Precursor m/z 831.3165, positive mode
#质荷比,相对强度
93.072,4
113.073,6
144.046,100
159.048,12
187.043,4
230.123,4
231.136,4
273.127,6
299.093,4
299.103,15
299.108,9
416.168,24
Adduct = [2M+H]+
Neutral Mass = 415.1566
Formula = C21H25N3O4S
Smiles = O=C(c1cc2ccccc2[nH]1)N1CCN(C(=O)C2CC23CCS(=O)(=O)CC3)CC1
Instrument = Bruker timsTOF Pro 2
Collision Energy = 60 eV
Ccs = 274.3
